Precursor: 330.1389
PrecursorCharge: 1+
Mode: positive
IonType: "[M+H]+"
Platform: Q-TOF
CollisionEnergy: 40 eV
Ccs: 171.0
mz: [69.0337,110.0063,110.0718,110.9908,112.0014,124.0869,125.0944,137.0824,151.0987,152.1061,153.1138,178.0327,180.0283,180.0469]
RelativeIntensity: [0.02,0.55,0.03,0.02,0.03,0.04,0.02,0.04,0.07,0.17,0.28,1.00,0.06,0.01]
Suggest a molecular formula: C16H19N5OS. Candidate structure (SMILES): CCc1nnc2n1CCN(Cc1nc(-c3ccsc3)oc1C)C2.
